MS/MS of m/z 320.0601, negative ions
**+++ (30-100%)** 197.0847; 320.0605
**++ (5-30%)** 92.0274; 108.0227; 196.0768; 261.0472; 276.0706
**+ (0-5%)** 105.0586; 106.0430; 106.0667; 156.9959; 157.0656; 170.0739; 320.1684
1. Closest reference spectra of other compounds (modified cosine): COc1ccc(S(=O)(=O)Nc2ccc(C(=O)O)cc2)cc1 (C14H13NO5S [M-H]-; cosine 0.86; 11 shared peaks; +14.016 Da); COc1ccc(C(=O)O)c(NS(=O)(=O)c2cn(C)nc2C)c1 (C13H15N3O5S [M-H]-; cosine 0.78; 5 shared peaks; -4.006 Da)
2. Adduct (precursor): [M-H]-
3. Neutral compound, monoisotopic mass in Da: 321.0671
4. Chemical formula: C15H15NO5S
5. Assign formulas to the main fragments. 276.0706 C14H14NO3S-; 261.0472 C13H11NO3S-; 92.0274 C6H4O-
6. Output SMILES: COc1ccc(S(=O)(=O)Nc2ccc(C(=O)O)c(C)c2)cc1
7. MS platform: Bruker timsTOF Pro 2
8. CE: 20/40/60 eV combined
9. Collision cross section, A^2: 175.2
